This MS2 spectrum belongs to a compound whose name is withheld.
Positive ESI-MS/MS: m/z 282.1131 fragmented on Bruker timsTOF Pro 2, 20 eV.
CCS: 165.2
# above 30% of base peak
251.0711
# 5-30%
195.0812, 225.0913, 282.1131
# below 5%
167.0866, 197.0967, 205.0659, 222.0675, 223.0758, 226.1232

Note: [M+H]+ assumed; M = 282.1131 - 1.0073 = 281.1058 Da.
Within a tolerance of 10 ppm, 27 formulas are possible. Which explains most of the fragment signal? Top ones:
C9H17ClFN5O2 +1.2 ppm, 98%
C8H17FN5O3P +1.8 ppm, 99%
C17H15NO3 +2.2 ppm, 99%
C7H13F2N7O3 +3.7 ppm, 95%
Candidate C17H15NO3 preferred (+2.2 ppm, RDBE 11); candidates such as C8H17FN5O3P achieve the same coverage only with more heteroatom kinds.
Explained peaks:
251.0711 C16H11O3+, loss of methylamine (CH5N)
225.0913 C15H13O2+, loss of C2H3NO
223.0758 C15H11O2+, loss of C2H5NO
197.0967 C14H13O+, loss of C3H3NO2
195.0812 C14H11O+, loss of C3H5NO2
Our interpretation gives 7-(2-methoxyphenyl)-N-methyl-1-benzofuran-2-carboxamide (C17H15NO3): CNC(=O)c1cc2cccc(-c3ccccc3OC)c2o1
